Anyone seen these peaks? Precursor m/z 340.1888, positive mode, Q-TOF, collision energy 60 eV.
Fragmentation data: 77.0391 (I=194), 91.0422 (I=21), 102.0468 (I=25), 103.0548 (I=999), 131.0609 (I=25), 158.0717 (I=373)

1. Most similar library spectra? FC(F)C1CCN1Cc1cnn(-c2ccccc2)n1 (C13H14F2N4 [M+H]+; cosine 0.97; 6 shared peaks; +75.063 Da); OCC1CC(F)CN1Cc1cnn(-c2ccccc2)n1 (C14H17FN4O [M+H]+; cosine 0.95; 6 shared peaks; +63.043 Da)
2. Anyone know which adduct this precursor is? [M+H]+
3. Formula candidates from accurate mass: C17H21N7O (+2.3 ppm), C9H22F5N7O (+2.7 ppm), C11H23F2N7O3 (-4.5 ppm); 33 CHNOPSFCl formulas within 10 ppm
4. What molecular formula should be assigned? C17H21N7O
5. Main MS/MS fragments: 158.0717 C9H8N3+; 77.0391 C6H5+
6. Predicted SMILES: COC1CC(c2nncn2C)N(Cc2cnn(-c3ccccc3)n2)C1
